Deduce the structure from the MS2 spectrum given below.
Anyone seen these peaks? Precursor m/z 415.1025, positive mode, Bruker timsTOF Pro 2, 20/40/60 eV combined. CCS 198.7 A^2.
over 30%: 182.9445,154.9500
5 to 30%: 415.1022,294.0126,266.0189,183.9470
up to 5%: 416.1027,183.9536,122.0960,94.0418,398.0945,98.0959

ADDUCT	[M+H]+
NEUTRAL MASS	414.0943
FRAGMENTS	294.0126 C13H13BrNO2+; 266.0189 C12H13BrNO+; 182.9445 C7H4BrO+; 154.9500 C6H4Br+
FORMULA	C21H23BrN2O2
GROUPS	amide, benzene ring, piperidine, aryl bromide
SMILES	CCc1ccc(NC(=O)C2CCN(C(=O)c3ccc(Br)cc3)CC2)cc1
